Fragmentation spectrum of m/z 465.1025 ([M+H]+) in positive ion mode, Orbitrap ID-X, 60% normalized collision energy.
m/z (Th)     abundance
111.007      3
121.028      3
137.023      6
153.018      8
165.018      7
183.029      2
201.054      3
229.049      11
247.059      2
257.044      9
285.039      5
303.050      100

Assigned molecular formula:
C21H20O12
Which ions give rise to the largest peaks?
303.050 C15H11O7+; 285.039 C15H9O6+; 257.044 C14H9O5+; 165.018 C8H5O4+; 153.018 C7H5O4+
Which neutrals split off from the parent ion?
C6H10O5 (an anhydrohexose) to 303.050, C6H12O6 (a hexose) to 285.039
Compound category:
Phenylpropanoids and polyketides / Flavonoids
Which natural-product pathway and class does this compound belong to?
Shikimates and Phenylpropanoids > Flavonoids > Flavonols
Functional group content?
phenol, alcohol, glycoside, benzene ring
Known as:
Quercimeritrin
What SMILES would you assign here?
O=c1c(O)c(-c2ccc(O)c(O)c2)oc2cc(OC3OC(CO)C(O)C(O)C3O)cc(O)c12
Occurs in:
Salix purpurea, Salix pentandroides, Salix caprea, Punica granatum and 37 more
